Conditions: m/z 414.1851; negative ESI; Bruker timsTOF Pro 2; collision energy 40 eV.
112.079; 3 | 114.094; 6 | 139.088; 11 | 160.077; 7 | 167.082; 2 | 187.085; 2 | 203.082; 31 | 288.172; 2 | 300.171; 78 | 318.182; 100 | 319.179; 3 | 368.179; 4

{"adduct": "[M+HCOO]-", "neutral_mass": "369.1864", "candidate_formulas": "C18H25F2N3O3 (+1.4 ppm), C12H26F2N7O2P (+4.1 ppm), C18H28FN3O2S (-4.7 ppm); 50 CHNOPSFCl formulas within 10 ppm", "formula": "C18H25F2N3O3", "fragments": "318.182 C17H24N3O3-; 300.171 C17H22N3O2-; 203.082 C11H11N2O2-; 160.077 C10H10NO-; 114.094 C6H12NO-", "name": "N-{1-[2-(difluoromethoxy)phenyl]pyrrolidin-3-yl}-2-(hydroxymethyl)-3-methylpyrrolidine-1-carboxamide", "smiles": "CC1CCN(C(=O)NC2CCN(c3ccccc3OC(F)F)C2)C1CO"}
